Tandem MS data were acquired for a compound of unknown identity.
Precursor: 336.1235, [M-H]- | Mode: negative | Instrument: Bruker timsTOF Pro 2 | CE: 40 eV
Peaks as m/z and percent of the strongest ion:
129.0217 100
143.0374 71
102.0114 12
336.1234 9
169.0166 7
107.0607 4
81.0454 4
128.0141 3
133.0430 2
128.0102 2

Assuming [M-H]-, what neutral mass results? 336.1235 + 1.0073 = 337.1308 Da.
Taking C15H20ClN5O2 from the 56 candidates at 10 ppm (+0.7 ppm error, RDBE 8).
Major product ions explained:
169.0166 C7H6ClN2O-, loss of C8H13N3O
143.0374 C6H8ClN2-, loss of C9H11N3O2
129.0217 C5H6ClN2-, loss of C10H13N3O2
107.0607 C6H7N2-, loss of C9H12ClN3O2
81.0454 C4H5N2-, loss of C11H14ClN3O2
For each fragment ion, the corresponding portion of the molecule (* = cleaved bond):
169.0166 *C(=O)Cn1nc(C)c(Cl)c1C
143.0374 *Cn1nc(C)c(Cl)c1C
129.0217 *n1nc(C)c(Cl)c1C
107.0607 *Cn1nc(C)c(*)c1C
Hence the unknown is Cc1nn(CC(=O)NC2CCOC2c2ccnn2C)c(C)c1Cl, corresponding to C15H20ClN5O2.
Note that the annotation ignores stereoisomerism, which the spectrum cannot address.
